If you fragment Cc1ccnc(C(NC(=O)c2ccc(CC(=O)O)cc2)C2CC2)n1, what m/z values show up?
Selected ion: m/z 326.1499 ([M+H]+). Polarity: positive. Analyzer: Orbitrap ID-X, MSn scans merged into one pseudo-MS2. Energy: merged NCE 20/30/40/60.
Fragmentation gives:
53.0385:4 79.0540:10 89.0384:5 95.0490:7 96.0443:11 104.0494:7 131.0602:18 132.0680:43 145.0759:35 147.0915:100 163.0389:18 326.1496:4
